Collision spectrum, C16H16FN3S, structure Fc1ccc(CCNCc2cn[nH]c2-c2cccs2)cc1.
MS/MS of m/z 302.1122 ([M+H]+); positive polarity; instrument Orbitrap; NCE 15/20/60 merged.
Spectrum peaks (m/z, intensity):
#mz  I(rel)
62.0183  0.025
91.0541  0.029
109.0106  0.047
119.0603  0.104
122.0058  0.021
123.0137  0.029
134.0059  0.134
136.0215  0.221
146.0059  0.047
163.0322  1.000
